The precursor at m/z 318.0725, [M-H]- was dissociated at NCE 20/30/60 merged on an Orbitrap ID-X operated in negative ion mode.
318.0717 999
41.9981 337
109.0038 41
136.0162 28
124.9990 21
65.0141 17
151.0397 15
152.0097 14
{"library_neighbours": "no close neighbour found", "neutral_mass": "319.0804", "formula": "C14H13N3O6", "name": "S.pombe lumazine synthase-IN-1", "smiles": "COc1cc(C=Cc2[nH]c(=O)[nH]c(=O)c2[N+](=O)[O-])ccc1OC"}
